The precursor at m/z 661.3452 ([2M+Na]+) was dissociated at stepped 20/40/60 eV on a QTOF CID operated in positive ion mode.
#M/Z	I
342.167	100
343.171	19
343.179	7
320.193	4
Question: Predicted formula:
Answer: C18H25NO4
Question: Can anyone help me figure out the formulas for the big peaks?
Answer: 342.167 C18H25NNaO4+
